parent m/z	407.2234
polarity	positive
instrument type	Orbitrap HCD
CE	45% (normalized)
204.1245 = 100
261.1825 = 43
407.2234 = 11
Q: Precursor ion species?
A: [M+H]+
Q: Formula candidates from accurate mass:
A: C14H33F2N4O5P (+1.1 ppm), C19H30N6O2S (+2.5 ppm), C17H33F3O7 (-4.2 ppm); 41 CHNOPSFCl formulas within 5 ppm
Q: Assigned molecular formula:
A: C19H30N6O2S
Q: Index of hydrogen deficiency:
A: 8
Q: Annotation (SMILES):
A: CN(C1CN(c2ccc3nnc(C(C)(C)C)n3n2)C1)S(=O)(=O)C1CCCCC1
